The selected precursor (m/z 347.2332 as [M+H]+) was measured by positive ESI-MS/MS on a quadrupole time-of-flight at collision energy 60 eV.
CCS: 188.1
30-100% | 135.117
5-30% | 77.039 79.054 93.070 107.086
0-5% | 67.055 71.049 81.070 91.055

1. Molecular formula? C20H30N2O3
2. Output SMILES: O=C(N1CCN(C(=O)C23CC4CC(CC(C4)C2)C3)CC1)C1(O)CCC1
